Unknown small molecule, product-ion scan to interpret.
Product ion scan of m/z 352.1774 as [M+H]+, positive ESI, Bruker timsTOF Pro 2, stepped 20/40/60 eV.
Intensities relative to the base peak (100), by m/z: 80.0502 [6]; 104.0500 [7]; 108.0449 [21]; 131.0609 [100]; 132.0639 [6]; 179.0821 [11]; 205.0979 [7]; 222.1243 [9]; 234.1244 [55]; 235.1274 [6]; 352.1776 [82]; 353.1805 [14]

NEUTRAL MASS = 351.1695
PRECURSOR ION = C19H22N5O2+
FRAGMENTS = 234.1244 C12H16N3O2+, 222.1243 C11H16N3O2+, 205.0979 C11H13N2O2+, 179.0821 C9H11N2O2+, 131.0609 C8H7N2+, 108.0449 C6H6NO+, 80.0502 C5H6N+
FORMULA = C19H21N5O2
SMILES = O=C(c1cc(C2CC2)no1)N1CCN(Cc2nc3ccccc3[nH]2)CC1
